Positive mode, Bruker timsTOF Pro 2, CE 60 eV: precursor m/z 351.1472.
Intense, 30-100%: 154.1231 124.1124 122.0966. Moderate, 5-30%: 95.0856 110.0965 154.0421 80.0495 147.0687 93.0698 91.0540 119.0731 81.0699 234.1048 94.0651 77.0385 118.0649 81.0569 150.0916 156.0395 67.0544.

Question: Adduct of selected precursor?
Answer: [M+H]+
Question: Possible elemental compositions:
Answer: C18H23ClN2O3 (+0.6 ppm), C19H18F4N2 (-2.0 ppm), C12H24F2O9 (+3.1 ppm), C9H24F2N6O2S2 (+8.3 ppm), C13H19N8O2P (+8.8 ppm); 72 CHNOPSFCl formulas within 10 ppm
Question: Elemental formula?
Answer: C18H23ClN2O3
Question: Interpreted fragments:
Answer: 154.1231 C9H16NO+, 124.1124 C8H14N+, 122.0966 C8H12N+, 110.0965 C7H12N+, 95.0856 C7H11+
Question: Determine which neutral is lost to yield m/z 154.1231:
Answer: C9H8ClNO2
Question: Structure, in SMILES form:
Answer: COC(=O)C1C2CCCC2CN1CC(=O)Nc1ccc(Cl)cc1C
